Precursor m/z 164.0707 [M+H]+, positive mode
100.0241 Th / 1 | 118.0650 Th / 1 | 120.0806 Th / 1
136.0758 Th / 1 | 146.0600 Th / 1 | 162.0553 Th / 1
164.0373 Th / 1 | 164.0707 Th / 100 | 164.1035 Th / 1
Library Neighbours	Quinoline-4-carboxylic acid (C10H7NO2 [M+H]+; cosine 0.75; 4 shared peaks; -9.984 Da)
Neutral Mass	163.0633
Formula	C9H9NO2
Precursor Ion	C9H10NO2+
Smiles	O=C(O)c1cncc(C2CC2)c1
Name	5-cyclopropylnicotinic acid
Instrument	Orbitrap ID-X
Collision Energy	20% (normalized)
